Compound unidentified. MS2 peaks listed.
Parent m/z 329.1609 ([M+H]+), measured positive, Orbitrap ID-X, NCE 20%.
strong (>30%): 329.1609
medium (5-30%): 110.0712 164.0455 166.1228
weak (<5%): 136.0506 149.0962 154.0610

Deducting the [M+H]+ adduct from the precursor gives 329.1609 - 1.0073 = 328.1536 Da.
Even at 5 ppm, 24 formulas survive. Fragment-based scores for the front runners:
C17H20N4O3 +0.3 ppm, 100%
C12H21ClN8O +2.9 ppm, 100%
C14H21FN4O4 -3.2 ppm, 100%
Result: C17H20N4O3 (+0.3 ppm, RDBE 10). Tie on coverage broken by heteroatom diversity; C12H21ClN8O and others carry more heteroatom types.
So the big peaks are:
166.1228 C10H16NO+, loss of C7H5N3O2
164.0455 C7H6N3O2+, loss of C10H15NO
136.0506 C6H6N3O+, loss of C11H15NO2
110.0712 C5H8N3+, loss of C12H13NO3; histidine immonium
Each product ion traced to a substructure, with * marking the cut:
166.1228 *N(*)CCCc1cccc(OC)c1
164.0455 *C(=O)NC(Cc1cnc[nH]1)C(*)=O
110.0712 *NC(*)Cc1cnc[nH]1
In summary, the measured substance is C1(=O)NC(Cc2cnc[nH]2)C(=O)N1CCCc1cccc(OC)c1, of composition C17H20N4O3.
